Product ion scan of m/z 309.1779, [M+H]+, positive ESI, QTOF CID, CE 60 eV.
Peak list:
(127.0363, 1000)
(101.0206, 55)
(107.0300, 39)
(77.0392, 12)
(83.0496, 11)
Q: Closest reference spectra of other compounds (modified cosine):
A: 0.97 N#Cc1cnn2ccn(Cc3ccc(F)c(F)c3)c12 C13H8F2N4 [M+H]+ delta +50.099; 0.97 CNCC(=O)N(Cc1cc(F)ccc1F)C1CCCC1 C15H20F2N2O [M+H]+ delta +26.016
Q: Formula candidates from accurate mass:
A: C17H22F2N2O (+2.0 ppm), C16H27ClF2O (-4.0 ppm), C12H22F6N2 (+6.2 ppm), C16H24N2O4 (-9.7 ppm); 21 CHNOPSFCl formulas within 10 ppm
Q: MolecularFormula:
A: C17H22F2N2O
Q: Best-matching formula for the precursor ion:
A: C17H23F2N2O+
Q: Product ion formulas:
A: 127.0363 C7H5F2+
Q: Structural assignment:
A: CC1(C(=O)NC2CCCN(Cc3c(F)cccc3F)C2)CC1
